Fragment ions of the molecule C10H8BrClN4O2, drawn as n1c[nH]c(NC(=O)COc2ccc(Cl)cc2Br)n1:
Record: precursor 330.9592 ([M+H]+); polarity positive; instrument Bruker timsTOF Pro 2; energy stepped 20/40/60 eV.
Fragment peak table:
84.0428, 100
97.0515, 79 C3H5N4+
111.0307, 46 C3H3N4O+
126.0538, 42
85.0508, 24 C2H5N4+
330.9581, 22
125.0459, 19 C4H5N4O+
112.0088, 7 C6H5Cl+
112.0047, 5
140.0033, 4
75.0231, 4 C6H3+
108.0447, 3
Ion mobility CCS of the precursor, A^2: 163.5
